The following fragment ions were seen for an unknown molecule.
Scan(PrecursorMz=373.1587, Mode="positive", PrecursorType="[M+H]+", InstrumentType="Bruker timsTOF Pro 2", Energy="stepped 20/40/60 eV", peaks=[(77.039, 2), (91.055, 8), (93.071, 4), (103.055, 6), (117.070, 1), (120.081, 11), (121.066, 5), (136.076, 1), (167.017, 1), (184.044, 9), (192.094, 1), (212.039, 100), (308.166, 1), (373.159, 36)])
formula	C20H24N2O3S
smiles	Cc1cc(S(N)(=O)=O)cc(C(=O)N2CCCCC2c2ccccc2)c1C
